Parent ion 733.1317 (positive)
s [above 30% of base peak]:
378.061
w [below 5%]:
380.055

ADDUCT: [2M+Na]+
NEUTRAL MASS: 355.0701
FORMULA: C13H16F3NO5S
INSTRUMENT: Bruker timsTOF Pro 2
COLLISION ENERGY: stepped 20/40/60 eV
CCS: 257.6
